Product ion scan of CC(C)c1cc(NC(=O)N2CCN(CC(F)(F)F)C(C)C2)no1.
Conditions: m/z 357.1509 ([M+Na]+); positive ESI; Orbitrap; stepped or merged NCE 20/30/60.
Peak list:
strong (>30%): 175.0477 205.0921 357.1506
medium (5-30%): 70.0649
